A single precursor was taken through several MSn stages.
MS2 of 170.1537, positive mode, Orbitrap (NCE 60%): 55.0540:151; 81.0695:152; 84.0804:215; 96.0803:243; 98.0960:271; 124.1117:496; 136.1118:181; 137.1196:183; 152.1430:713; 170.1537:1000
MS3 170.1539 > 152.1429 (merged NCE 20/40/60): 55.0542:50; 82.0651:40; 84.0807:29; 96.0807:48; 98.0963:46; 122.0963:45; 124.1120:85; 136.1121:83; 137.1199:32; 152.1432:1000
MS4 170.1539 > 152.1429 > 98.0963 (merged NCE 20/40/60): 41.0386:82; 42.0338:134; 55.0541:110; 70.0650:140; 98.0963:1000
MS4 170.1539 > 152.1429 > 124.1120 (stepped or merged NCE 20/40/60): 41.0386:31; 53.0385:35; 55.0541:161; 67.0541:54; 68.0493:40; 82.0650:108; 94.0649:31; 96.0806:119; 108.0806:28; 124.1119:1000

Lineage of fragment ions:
C10H20NO+ -(H2O)-> C10H18N+ -(C4H6)-> C6H12N+
C10H20NO+ -(H2O)-> C10H18N+ -(C2H4)-> C8H14N+
What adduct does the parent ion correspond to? [M+H]+. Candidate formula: C10H19NO. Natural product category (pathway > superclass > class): Alkaloids; Lysine alkaloids. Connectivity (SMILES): OCC1CCCN2CCCCC12. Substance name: Lupinine. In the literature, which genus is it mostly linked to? Lupinus.
